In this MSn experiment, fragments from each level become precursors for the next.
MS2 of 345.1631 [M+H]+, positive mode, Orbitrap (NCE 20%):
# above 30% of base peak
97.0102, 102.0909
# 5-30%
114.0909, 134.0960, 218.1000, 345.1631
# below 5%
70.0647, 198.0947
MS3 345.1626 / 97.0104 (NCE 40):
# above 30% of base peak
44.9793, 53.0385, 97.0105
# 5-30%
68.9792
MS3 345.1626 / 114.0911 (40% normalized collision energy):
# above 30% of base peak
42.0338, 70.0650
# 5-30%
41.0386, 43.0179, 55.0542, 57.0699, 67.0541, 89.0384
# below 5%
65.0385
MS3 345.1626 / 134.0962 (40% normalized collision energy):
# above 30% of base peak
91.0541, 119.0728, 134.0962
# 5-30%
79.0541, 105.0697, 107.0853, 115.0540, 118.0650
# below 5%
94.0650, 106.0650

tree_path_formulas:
C19H25N2O2S+, minus C14H20N2O2 gives C5H5S+
C19H25N2O2S+, minus C13H13NOS gives C6H12NO+
Question: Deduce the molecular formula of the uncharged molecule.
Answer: C19H24N2O2S
Question: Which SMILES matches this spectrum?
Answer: Cc1ccc(NC(=O)N(Cc2cccs2)C2CCOCC2)cc1C
